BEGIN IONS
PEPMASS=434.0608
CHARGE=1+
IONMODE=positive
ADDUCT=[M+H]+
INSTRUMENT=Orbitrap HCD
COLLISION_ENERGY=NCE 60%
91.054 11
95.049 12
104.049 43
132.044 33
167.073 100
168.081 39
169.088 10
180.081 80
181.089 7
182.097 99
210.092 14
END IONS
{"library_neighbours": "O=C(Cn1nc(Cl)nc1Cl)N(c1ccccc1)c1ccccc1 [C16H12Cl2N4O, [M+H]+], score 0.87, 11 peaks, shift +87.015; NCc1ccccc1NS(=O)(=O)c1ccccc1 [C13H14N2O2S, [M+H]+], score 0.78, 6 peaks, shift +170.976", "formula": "C21H16BrN5O", "precursor_ion": "C21H17BrN5O+", "smiles": "O=C(Cn1nnnc1-c1ccc(Br)cc1)N(c1ccccc1)c1ccccc1"}
